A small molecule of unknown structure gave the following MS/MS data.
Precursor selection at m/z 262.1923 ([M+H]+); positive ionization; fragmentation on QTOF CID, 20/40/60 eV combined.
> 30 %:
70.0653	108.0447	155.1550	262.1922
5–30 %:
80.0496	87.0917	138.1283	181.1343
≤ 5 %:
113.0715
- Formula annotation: C15H23N3O
- Structure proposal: Cc1cc[nH]c1C(=O)NC1CCN(C2CCCC2)C1
